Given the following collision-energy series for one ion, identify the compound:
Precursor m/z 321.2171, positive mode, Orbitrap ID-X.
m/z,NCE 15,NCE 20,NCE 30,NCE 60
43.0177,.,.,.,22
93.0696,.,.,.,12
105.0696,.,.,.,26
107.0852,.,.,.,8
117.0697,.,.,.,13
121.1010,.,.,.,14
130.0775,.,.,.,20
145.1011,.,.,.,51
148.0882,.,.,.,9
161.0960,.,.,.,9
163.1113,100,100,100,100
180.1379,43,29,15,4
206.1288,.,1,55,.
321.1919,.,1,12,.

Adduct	[M+H]+
Fragments	180.1379 C11H18NO+, 163.1113 C11H15O+, 145.1011 C11H13+, 130.0775 C10H10+, 121.1010 C9H13+, 117.0697 C9H9+, 105.0696 C8H9+, 93.0696 C7H9+
Formula	C18H28N2O3
Smiles	Cc1cc2c(o1)CC(C)(C)CC2NC(=O)NC1CCC(O)CC1
